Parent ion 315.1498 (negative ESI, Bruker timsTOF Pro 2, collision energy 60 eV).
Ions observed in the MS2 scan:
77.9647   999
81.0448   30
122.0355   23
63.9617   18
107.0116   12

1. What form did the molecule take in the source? [M-H]-
2. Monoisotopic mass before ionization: 316.1569
3. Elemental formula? C13H24N4O3S
4. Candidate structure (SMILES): C(C(CC)CC)N(CC)C(=O)c1cnn(C)c1S(N)(=O)=O
